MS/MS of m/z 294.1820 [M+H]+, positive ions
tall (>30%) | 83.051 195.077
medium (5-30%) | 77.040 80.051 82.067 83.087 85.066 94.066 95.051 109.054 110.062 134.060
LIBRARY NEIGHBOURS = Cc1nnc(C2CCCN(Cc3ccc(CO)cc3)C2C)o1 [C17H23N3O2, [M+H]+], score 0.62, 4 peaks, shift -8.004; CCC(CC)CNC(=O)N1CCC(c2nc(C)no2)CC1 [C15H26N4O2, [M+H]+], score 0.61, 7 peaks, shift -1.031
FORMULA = C15H23N3O3
PRECURSOR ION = C15H24N3O3+
GROUPS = amide
SMILES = O=C(Cc1noc(C2CCOCC2)n1)NC1CCCCC1
INSTRUMENT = Bruker timsTOF Pro 2
COLLISION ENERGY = 60 eV
CCS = 178.7
